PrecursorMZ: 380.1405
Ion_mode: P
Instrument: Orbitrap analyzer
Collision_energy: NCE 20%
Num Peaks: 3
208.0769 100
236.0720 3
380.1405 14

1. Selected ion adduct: [M+H]+
2. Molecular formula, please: C21H18FN3O3
3. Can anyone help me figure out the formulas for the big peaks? 236.0720 C12H11FNO3+; 208.0769 C11H11FNO2+
4. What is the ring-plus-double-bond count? 14
5. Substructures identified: amide; methoxy; carbamate; benzene ring; pyridine; aryl fluoride
6. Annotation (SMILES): COC(=O)N1CCc2ccc(F)cc2C1C(=O)Nc1cccc2cccnc12
